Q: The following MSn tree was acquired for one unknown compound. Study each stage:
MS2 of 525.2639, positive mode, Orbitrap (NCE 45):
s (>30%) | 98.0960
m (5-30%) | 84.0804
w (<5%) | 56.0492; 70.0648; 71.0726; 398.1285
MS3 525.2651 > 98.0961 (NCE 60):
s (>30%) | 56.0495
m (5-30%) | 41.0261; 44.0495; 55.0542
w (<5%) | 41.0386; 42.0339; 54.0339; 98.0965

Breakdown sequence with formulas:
C27H37N6O3S+ -(C21H25N5O3S)-> C6H12N+
{"adduct": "[M+H]+", "formula": "C27H36N6O3S", "class": "Benzene and substituted derivatives / Benzenesulfonamides", "smiles": "Cc1cnc(Nc2ccc(OCCN3CCCC3)cc2)nc1Nc1cccc(S(=O)(=O)NC(C)(C)C)c1", "name": "Fedratinib"}
